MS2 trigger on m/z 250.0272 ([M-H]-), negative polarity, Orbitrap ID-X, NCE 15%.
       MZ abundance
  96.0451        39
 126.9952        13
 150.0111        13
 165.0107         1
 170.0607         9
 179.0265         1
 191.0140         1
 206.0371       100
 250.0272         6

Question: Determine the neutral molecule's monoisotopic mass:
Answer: 251.0349
Question: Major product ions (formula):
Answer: 206.0371 C11H9ClNO-; 150.0111 C8H5ClN-; 96.0451 C5H6NO-
Question: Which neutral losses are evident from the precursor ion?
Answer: CO2 (carbon dioxide) to 206.0371
Question: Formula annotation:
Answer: C12H10ClNO3
Question: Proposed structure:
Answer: c1(Cl)ccccc1-c1noc(CC)c1C(=O)O
